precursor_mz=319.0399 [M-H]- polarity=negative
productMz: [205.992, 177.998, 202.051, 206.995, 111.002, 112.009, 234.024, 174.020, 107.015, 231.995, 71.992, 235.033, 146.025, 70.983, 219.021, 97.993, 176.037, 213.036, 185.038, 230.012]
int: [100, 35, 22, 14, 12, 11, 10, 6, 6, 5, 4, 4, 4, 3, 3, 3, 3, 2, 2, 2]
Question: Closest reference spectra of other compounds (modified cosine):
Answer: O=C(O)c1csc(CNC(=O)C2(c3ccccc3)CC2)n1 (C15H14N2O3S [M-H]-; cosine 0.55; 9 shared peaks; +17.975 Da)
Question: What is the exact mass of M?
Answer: 320.0467
Question: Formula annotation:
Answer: C14H12N2O5S
Question: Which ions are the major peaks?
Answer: 146.025 C8H4NO2-, 111.002 C4H3N2S-, 107.015 C6H3O2-
Question: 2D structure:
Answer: O=C(NCc1nc(C(=O)O)cs1)c1ccc2c(c1)OCCO2
Question: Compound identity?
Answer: 2-{[(2,3-dihydro-1,4-benzodioxin-6-yl)formamido]methyl}-1,3-thiazole-4-carboxylic acid
Question: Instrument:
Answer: Bruker timsTOF Pro 2
Question: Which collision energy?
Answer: 40 eV
Question: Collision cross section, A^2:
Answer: 186.4
